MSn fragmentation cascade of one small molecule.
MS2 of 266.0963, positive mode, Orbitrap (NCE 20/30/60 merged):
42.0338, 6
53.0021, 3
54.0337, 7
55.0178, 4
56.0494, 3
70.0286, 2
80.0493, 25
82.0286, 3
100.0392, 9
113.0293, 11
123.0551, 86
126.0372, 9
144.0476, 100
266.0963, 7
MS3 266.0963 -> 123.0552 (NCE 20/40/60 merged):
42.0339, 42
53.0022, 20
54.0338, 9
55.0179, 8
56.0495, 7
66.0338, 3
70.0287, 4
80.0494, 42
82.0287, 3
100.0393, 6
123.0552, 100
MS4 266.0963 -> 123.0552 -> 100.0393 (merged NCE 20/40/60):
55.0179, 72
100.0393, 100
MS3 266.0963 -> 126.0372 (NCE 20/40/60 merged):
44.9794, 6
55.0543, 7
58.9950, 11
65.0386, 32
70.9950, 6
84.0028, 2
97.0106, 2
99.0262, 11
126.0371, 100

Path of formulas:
C12H16N3O2S+ -(C6H9NOS)-> C6H7N2O+
C12H16N3O2S+ -(C6H8N2O2)-> C6H8NS+
By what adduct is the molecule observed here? [M]+. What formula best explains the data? C12H16N3O2S+. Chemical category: Diazines / Pyrimidines and pyrimidine derivatives. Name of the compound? Oxythiamine. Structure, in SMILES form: Cc1ncc(C[n+]2csc(CCO)c2C)c(=O)[nH]1.
